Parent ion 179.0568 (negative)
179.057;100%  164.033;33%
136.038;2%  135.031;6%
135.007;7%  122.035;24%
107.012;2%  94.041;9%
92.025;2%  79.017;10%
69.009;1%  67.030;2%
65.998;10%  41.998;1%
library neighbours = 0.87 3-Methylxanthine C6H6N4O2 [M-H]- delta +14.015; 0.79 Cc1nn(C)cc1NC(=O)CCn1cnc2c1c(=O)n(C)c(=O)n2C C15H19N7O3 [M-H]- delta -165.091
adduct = [M-H]-
formula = C7H8N4O2
rdbe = 6
class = Organoheterocyclic compounds > Imidazopyrimidines > Purines and purine derivatives
np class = Alkaloids; Pseudoalkaloids; Purine alkaloids
smiles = Cn1c(=O)c2[nH]cnc2n(C)c1=O
name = theophylline
instrument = Orbitrap ID-X
collision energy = merged NCE 20/45/60
